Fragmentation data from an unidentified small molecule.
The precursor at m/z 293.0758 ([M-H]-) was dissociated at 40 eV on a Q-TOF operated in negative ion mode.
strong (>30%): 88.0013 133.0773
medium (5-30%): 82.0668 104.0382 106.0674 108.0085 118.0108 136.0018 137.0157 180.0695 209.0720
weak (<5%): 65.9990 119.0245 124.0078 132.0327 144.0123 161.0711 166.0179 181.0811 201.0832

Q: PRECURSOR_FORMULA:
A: C11H12F3N2O4-
Q: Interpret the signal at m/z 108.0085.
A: C5H2NO2-
Q: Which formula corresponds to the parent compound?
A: C11H13F3N2O4
Q: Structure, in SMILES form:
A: CCCCC(NC(=O)c1ncoc1C(F)(F)F)C(=O)O
